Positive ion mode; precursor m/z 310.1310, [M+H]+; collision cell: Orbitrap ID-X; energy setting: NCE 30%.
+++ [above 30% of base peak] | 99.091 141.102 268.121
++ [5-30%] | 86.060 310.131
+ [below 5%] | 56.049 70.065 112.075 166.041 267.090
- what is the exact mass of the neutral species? 309.1244
- What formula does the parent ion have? C15H21ClN3O2+
- For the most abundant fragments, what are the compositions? 268.121 C13H19ClN3O+, 267.090 C13H16ClN2O2+, 141.102 C7H13N2O+, 112.075 C6H10NO+, 99.091 C5H11N2+, 86.060 C4H8NO+
- Formula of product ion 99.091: C5H11N2+
- Losses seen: C2H2O (ketene) to 268.121
- Identify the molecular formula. C15H20ClN3O2
- Unsaturation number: 7
- Does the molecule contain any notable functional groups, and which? amide; tertiary amine; benzene ring; piperazine; aryl chloride
- Candidate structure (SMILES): CC(=O)N1CCN(CC(=O)Nc2cc(Cl)ccc2C)CC1
- Name: 2-(4-acetylpiperazin-1-yl)-N-(5-chloro-2-methylphenyl)acetamide
